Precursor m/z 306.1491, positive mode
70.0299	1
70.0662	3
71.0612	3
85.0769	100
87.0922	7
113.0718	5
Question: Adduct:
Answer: [M+H]+
Question: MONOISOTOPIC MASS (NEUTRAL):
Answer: 305.1409
Question: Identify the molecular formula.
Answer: C12H23N3O4S
Question: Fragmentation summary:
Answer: 113.0718 C5H9N2O+, 87.0922 C4H11N2+, 85.0769 C4H9N2+
Question: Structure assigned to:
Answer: 4-(ethanesulfonyl)-N-(oxan-4-yl)piperazine-1-carboxamide
Question: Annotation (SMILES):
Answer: CCS(=O)(=O)N1CCN(C(=O)NC2CCOCC2)CC1
Question: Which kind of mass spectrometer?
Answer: Bruker timsTOF Pro 2
Question: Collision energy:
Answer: 60 eV
Question: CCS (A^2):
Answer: 162.3
